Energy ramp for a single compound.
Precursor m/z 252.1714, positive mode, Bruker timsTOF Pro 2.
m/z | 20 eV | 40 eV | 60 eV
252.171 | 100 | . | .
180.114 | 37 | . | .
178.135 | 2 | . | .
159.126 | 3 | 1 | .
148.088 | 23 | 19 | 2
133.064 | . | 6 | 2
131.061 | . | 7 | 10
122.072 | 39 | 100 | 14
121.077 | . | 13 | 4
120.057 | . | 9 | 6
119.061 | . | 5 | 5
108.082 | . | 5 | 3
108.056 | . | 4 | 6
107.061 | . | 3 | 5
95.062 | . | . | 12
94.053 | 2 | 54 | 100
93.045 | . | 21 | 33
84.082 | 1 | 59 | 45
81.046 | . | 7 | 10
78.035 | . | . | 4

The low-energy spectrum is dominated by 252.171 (C13H22N3O2+), the high-energy spectrum by 94.053 (C5H6N2+).
adduct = [M+H]+
fragments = 180.114 C9H14N3O+; 148.088 C8H10N3+; 122.072 C6H8N3+; 121.077 C7H9N2+; 95.062 C5H7N2+; 94.053 C5H6N2+; 93.045 C5H5N2+; 84.082 C5H10N+
formula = C13H21N3O2
smiles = O1C(COC)CN(Cc2ncccn2)CC1(C)C
